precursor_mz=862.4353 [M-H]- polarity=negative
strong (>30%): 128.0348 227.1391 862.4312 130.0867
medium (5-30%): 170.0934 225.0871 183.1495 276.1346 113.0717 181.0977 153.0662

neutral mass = 863.4429
formula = C44H61N7O11
class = Amino acids, peptides, and analogues
name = H-Tyr-Pro-Phe-Val-Glu-Pro-Ile-OH
smiles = CCC(C)C(NC(=O)C1CCCN1C(=O)C(CCC(=O)O)NC(=O)C(NC(=O)C(Cc1ccccc1)NC(=O)C1CCCN1C(=O)C(N)Cc1ccc(O)cc1)C(C)C)C(=O)O
instrument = Orbitrap ID-X
collision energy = stepped or merged NCE 20/45/60
